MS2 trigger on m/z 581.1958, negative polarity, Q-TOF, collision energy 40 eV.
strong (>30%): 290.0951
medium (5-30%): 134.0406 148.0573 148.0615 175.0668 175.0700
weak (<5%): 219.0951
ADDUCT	[2M-H]-
NEUTRAL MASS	291.1019
FORMULA	C14H14FN3O3
PRECURSOR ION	C28H27F2N6O6-
FRAGMENTS	290.0951 C14H13FN3O3-, 175.0668 C10H8FN2-
SMILES	Cc1cc(F)ccc1-n1ccc(C(=O)N(C)CC(=O)O)n1
